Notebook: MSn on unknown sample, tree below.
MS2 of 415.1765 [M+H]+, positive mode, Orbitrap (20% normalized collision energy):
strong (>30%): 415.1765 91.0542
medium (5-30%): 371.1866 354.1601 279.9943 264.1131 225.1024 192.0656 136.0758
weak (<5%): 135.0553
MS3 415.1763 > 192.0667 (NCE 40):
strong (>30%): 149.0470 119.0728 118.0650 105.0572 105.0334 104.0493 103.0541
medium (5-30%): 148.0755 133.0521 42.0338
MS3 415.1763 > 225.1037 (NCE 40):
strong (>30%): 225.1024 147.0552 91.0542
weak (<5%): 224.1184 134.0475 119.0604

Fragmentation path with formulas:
C24H23N4O3+ -(C14H13N3)-> C10H10NO3+
- Top-ranked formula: C24H22N4O3
- Enter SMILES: CC(NC(=O)OCc1ccccc1)c1ccc(C(=O)Nc2ccnc3[nH]ccc23)cc1
